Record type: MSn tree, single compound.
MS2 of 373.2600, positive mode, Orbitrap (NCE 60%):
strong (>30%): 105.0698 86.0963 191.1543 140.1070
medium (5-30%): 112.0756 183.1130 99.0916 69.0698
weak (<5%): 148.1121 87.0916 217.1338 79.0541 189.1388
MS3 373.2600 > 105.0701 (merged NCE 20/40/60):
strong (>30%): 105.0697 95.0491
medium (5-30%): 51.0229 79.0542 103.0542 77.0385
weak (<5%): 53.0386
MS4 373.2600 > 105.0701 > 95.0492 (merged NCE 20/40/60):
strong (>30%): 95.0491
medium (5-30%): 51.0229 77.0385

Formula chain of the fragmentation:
C21H33N4O2+ -(C13H24N4O2)-> C8H9+
- Adduct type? [M+H]+
- Determine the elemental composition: C21H32N4O2
- SMILES: O=C(CCNC(=O)N1CCN(CCc2ccccc2)CC1)N1CCCCC1
